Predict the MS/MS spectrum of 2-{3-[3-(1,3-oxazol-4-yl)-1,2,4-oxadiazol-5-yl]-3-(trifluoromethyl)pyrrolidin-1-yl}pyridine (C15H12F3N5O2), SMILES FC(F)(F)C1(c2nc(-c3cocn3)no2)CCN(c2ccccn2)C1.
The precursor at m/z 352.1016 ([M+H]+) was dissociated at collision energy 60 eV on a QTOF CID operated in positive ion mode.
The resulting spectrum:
  (78.0352 756)
  (89.0206 930)
  (95.0251 117)
  (107.0613 274)
  (109.0268 999)
  (117.0153 219)
  (119.0614 314)
  (131.0617 120)
  (137.0215 759)
  (145.0770 272)
  (148.0569 124)
  (155.0608 132)
  (175.0673 710)
  (193.0579 146)
  (195.0737 486)
  (215.0799 175)
CCS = 167.6
